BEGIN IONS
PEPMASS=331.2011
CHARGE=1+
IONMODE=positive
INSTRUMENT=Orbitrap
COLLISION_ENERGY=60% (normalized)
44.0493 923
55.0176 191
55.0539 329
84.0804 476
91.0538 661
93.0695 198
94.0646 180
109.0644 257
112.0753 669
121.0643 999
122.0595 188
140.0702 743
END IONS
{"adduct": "[M+H]+", "candidate_formulas": "C9H24F2N8O3 (-0.4 ppm), C17H28F2N2S (-0.9 ppm), C14H27ClN6O (+1.0 ppm), C13H27N6O2P (+1.6 ppm), C19H26N2O3 (-1.6 ppm); 14 CHNOPSFCl formulas within 5 ppm", "formula": "C19H26N2O3", "fragments": "140.0702 C7H10NO2+, 121.0643 C8H9O+, 44.0493 C2H6N+", "smiles": "COc1ccccc1CC1CCCN1C(=O)C1CCN(C)C(=O)C1"}
